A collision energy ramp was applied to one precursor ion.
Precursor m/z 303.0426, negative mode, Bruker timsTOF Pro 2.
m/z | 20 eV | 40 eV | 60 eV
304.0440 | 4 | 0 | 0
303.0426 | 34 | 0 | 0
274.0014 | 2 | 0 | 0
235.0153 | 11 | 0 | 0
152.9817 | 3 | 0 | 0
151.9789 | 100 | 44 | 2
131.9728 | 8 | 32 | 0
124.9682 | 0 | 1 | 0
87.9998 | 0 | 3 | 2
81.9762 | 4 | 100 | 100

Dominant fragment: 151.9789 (C4HF3NS-) at low energy, 81.9762 (C3NS-) at high energy.
ADDUCT: [M-H]-
FRAGMENTS: 151.9789 C4HF3NS-; 131.9728 C4F2NS-; 81.9762 C3NS-
FORMULA: C12H11F3N2O2S
SMILES: C(=O)(NC(CC)c1nc(C(F)(F)F)cs1)c1ccco1
